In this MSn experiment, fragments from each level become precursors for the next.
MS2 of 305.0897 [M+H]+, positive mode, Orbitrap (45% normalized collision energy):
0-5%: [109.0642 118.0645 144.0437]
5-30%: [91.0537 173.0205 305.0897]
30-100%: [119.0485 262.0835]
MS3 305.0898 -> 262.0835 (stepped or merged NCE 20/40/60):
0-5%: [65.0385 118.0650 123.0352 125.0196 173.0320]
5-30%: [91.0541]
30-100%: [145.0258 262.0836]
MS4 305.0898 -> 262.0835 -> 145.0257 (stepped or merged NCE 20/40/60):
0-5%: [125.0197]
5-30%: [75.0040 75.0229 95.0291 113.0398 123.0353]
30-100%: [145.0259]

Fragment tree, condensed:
C16H12F3N2O+ -(CHNO)-> C15H11F3N+ -(C8H7N)-> C7H4F3+
What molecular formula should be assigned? C16H11F3N2O. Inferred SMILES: c1cc(-c2nnc(-c3ccc(C(F)(F)F)cc3)o2)ccc1C.
